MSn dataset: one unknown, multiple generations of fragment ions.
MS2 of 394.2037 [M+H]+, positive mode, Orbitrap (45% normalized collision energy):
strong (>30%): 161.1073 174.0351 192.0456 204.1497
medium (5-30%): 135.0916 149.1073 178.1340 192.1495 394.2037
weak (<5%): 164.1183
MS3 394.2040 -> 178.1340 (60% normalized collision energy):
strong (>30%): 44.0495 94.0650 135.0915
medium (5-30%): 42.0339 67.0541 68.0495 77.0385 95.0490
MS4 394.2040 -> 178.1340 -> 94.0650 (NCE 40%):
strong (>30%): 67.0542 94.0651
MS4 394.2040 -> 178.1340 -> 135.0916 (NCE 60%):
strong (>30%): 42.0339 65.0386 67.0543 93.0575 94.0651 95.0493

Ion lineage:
C22H25FN5O+ -(C12H9FN2O)-> C10H16N3+ -(C4H8N2)-> C6H8N+
C22H25FN5O+ -(C12H9FN2O)-> C10H16N3+ -(C2H5N)-> C8H11N2+
{"formula": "C22H24FN5O", "smiles": "Cc1nc(C2CCN(C(=O)c3cc(F)cc4cccnc34)CC2)c2n1CCNC2"}
